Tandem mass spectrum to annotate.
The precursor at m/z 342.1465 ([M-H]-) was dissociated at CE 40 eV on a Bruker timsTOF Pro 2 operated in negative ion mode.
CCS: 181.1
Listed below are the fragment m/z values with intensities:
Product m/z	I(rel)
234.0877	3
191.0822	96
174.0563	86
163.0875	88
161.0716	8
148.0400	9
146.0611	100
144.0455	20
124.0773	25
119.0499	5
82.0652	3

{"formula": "C18H21N3O4", "smiles": "Cc1ccc(C(C)NC(=O)NC(C)c2ccc3c(c2)NC(=O)CO3)o1", "name": "3-[1-(5-methylfuran-2-yl)ethyl]-1-[1-(3-oxo-3,4-dihydro-2H-1,4-benzoxazin-6-yl)ethyl]urea"}
